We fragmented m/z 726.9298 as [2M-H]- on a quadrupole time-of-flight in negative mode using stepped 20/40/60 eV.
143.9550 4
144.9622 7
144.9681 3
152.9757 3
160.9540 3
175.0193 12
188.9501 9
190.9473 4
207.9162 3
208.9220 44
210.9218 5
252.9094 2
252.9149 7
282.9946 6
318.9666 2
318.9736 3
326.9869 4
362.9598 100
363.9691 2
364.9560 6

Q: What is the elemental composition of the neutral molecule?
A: C12H10Cl2N2O5S
Q: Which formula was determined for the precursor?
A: C24H19Cl4N4O10S2-
Q: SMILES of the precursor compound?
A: c1(C)noc(C)c1NS(=O)(=O)c1cc(C(=O)O)cc(Cl)c1Cl
